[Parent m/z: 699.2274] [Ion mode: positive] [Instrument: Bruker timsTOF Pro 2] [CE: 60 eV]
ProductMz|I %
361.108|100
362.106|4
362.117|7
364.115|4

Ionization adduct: [2M+Na]+. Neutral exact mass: 338.1179. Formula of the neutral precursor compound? C18H15FN4O2. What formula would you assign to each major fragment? 361.108 C18H15FN4NaO2+. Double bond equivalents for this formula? 13. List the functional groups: amide; benzene ring; pyrazole; aryl fluoride. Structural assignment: Cc1cc(NC(=O)c2ccc(C(N)=O)cc2)nn1-c1cccc(F)c1.
